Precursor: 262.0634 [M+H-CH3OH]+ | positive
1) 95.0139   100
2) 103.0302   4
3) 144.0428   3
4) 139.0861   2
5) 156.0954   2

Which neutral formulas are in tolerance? C7H18Cl2FN5O2 (+0.6 ppm), C15H16ClNO3 (+1.6 ppm), C13H15N3O3S (-3.7 ppm), C11H20NO4PS (-9.3 ppm); 42 CHNOPSFCl formulas within 10 ppm. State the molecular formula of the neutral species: C15H16ClNO3. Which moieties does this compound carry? amide; methoxy; benzene ring; furan; aryl chloride. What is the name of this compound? N-[1-(4-chlorophenyl)-1-methoxypropan-2-yl]furan-3-carboxamide. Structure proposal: COC(c1ccc(Cl)cc1)C(C)NC(=O)c1ccoc1. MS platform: Bruker timsTOF Pro 2. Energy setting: 40 eV. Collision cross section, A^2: 166.8.
